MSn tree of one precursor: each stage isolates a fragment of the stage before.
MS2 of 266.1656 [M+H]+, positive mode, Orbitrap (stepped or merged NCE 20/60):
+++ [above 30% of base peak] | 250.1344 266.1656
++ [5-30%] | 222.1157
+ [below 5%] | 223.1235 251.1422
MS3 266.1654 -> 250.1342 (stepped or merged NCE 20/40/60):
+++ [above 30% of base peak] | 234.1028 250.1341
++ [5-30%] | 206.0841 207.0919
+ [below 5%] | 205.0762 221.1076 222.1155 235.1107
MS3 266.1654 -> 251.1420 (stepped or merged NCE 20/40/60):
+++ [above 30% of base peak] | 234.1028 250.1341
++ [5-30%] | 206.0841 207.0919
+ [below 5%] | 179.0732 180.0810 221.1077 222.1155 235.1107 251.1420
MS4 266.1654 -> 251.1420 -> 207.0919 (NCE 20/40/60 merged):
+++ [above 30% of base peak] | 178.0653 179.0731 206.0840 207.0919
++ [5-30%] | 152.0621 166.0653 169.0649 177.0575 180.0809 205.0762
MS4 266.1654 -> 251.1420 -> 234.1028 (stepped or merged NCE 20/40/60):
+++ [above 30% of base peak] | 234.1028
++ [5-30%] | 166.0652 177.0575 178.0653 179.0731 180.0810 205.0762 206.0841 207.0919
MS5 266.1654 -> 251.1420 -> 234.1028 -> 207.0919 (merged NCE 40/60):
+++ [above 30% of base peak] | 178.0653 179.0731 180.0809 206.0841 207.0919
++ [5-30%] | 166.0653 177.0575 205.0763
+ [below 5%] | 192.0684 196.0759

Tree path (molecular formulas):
C17H20N3+ -(CH4)-> C16H16N3+
C17H20N3+ -(CH3)-> C16H17N3+ -(C2H6N)-> C14H11N2+
C17H20N3+ -(CH3)-> C16H17N3+ -(CH5)-> C15H12N3+ -(CHN)-> C14H11N2+
Predicted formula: C17H19N3. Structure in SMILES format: CN(C)c1ccc2cc3ccc(N(C)C)cc3nc2c1. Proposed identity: Acridine orange.
